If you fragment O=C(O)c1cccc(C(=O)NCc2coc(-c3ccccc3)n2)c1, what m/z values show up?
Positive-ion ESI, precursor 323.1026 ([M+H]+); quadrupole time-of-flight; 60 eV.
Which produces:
**Intense (30-100%)** 103.0551 121.0291 [C7H5O2+]
**Moderate (5-30%)** 77.0395 [C6H5+] 93.0342 [C6H5O+] 130.0660 [C9H8N+] 149.0256
**Faint (0-5%)** 102.0474 103.0186 [C7H3O+]
Collision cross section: 179.1
